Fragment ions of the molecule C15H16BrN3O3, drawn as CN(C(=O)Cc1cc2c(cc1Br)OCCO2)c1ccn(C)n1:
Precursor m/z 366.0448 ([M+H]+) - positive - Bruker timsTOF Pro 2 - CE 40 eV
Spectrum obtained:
**s (30-100%)** 97.0642 111.0796 112.0876 [C5H10N3+] 226.9707 [C9H8BrO2+] 258.1242 [C14H16N3O2+]
**m (5-30%)** 96.0559 [C4H6N3+] 110.0718 [C5H8N3+] 149.0602 [C9H9O2+] 176.0470 200.9551 [C7H6BrO2+] 213.0904 268.1094 [C15H14N3O2+] 269.1158 [C15H15N3O2+] 307.0079 [C13H12BrN2O2+] 348.0356 [C15H15BrN3O2+]
